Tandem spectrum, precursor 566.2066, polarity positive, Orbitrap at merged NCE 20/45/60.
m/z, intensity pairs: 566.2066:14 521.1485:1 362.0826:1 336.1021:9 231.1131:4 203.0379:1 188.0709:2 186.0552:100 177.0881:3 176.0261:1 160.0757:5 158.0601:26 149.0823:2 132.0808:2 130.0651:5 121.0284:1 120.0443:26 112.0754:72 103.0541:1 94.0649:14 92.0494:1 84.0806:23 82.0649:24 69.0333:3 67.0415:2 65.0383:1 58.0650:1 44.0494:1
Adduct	[M+H]+
Formula	C31H28ClN7O2
Rdbe	21
Smiles	CN(C)CC=CC(=O)Nc1ccc(C(=O)Nc2cccc(Nc3ncc(Cl)c(-c4c[nH]c5ccccc45)n3)c2)cc1
Name	THZ1
